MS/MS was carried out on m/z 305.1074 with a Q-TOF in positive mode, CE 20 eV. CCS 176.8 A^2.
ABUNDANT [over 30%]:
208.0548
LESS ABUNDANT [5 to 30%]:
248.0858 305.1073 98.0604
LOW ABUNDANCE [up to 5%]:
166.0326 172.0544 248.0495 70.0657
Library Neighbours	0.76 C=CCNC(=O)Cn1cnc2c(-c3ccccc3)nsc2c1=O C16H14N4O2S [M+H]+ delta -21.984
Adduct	[M+H]+
Neutral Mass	304.0994
Formula	C14H16N4O2S
Smiles	COc1ccc(-c2nsc(NC(=O)CNC3CC3)n2)cc1
